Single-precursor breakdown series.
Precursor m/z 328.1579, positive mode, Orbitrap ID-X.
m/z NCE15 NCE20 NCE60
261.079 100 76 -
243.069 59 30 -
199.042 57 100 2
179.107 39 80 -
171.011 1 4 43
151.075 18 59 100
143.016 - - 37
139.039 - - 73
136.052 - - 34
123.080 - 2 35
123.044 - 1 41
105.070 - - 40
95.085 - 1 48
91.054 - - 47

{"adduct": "[M+H]+", "fragments": "243.069 C11H15O4S+, 199.042 C9H11O3S+, 179.107 C11H15O2+, 151.075 C9H11O2+, 123.080 C8H11O+, 105.070 C8H9+", "formula": "C16H25NO4S", "smiles": "CCOc1cc(S(=O)(=O)NC2CCCC2)c(OCC)cc1C"}
